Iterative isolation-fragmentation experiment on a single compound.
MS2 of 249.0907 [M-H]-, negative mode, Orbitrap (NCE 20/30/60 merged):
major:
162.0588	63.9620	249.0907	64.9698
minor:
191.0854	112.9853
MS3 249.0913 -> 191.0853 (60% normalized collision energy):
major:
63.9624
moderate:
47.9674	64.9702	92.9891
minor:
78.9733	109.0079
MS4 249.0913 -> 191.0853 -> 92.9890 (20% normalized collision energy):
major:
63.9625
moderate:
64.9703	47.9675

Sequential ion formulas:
C9H17N2O4S- -(C2H2O2)-> C7H15N2O2S- -(C6H12N)-> CH3NO2S-
Neutral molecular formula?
C9H18N2O4S
Structure, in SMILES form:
CC1CCCCN1S(=O)(=O)N(C)CC(=O)O
